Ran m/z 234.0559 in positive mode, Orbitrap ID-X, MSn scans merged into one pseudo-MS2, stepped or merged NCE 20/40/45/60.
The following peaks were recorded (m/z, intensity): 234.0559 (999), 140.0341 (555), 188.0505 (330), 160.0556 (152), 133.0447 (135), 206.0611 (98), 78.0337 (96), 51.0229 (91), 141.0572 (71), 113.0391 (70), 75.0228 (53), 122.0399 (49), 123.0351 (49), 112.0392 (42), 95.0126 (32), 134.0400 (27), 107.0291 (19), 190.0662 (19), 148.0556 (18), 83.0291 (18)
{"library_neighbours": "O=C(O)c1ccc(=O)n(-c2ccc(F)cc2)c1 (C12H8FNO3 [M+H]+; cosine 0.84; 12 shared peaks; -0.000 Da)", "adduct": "[M+H]+", "formula": "C12H8FNO3", "fragments": "188.0505 C11H7FNO+; 160.0556 C10H7FN+; 140.0341 C6H6NO3+", "neutral_losses": "CH2O2 (formic acid (or H2O + CO)) to 188.0505", "groups": "carboxylic acid; benzene ring; pyridine; aryl fluoride", "smiles": "O=C(O)c1ccc(=O)n(-c2cccc(F)c2)c1"}
